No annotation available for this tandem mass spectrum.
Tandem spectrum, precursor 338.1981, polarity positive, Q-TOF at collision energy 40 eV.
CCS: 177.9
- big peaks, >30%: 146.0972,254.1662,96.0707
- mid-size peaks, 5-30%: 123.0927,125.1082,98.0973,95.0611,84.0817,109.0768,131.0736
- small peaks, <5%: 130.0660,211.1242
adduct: [M+H]+
formula: C19H23N5O
name: 3-(5-methyl-1,3,4-oxadiazol-2-yl)-2-[3-(1-methyl-1H-imidazol-5-yl)propyl]-1,2,3,4-tetrahydroisoquinoline
smiles: Cc1nnc(C2Cc3ccccc3CN2CCCc2cncn2C)o1
